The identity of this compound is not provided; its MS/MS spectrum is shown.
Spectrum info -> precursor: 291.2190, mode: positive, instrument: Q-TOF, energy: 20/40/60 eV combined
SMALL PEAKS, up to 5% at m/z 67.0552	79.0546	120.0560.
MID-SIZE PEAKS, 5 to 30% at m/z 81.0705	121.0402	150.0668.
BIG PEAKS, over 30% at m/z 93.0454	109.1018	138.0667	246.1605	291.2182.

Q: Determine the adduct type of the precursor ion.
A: [M+H]+
Q: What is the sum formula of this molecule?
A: C16H26N4O
Q: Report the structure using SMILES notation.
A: Cc1nccc(C(=O)NCC2(N(C)C)CCCCCC2)n1
